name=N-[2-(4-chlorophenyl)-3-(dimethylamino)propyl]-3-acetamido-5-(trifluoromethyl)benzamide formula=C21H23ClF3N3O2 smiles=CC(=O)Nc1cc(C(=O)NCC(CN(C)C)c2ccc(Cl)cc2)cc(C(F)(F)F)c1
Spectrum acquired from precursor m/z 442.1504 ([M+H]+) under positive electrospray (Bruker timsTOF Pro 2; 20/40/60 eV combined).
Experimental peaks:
115.054 13 C9H7+
116.062 16
151.031 32
160.037 14 C7H5F3N+
202.048 13 C9H7F3NO+
230.043 100 C10H7F3NO2+
397.092 16 C19H17ClF3N2O2+
442.151 66 C21H24ClF3N3O2+
